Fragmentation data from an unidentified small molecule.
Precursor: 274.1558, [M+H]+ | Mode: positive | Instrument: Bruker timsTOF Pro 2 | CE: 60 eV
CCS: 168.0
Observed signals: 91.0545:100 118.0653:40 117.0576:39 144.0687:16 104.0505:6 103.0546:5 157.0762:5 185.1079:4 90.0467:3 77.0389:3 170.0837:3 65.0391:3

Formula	C15H19N3O2
Groups	amide, methoxy, benzene ring, imidazole
Smiles	c1cccc(-c2c[nH]c(C(CC)NC(=O)COC)n2)c1
